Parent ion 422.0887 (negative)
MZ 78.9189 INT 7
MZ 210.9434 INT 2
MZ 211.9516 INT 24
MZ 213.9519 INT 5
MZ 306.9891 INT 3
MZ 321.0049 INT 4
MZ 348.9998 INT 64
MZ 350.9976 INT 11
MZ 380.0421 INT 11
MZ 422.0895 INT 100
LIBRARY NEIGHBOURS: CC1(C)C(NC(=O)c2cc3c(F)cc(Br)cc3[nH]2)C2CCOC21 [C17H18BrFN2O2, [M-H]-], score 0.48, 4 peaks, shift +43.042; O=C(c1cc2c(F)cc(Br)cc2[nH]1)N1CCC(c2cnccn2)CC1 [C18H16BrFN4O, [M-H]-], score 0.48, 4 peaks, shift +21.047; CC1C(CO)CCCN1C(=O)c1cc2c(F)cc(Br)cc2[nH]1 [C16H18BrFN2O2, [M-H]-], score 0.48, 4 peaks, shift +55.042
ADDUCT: [M-H]-
FORMULA: C19H23BrFN3O2
FRAGMENTS: 380.0421 C16H16BrFN3O2-, 348.9998 C15H11BrFN2O2-, 321.0049 C14H11BrFN2O-, 211.9516 C8H4BrFN-, 78.9189 Br-
SMILES: CC(C)N(C)C(=O)C1CCN(C(=O)c2cc3c(F)cc(Br)cc3[nH]2)CC1
NAME: 1-(6-bromo-4-fluoro-1H-indole-2-carbonyl)-N-methyl-N-(propan-2-yl)piperidine-4-carboxamide
INSTRUMENT: Bruker timsTOF Pro 2
COLLISION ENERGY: 40 eV
CCS: 195.8
